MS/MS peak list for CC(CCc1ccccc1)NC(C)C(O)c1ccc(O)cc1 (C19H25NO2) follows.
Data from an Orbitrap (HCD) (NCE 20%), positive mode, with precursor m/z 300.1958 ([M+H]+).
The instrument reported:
strong (>30%): 150.091 282.185
medium (5-30%): 91.054 150.127 178.123 300.196
weak (<5%): 135.080 151.075
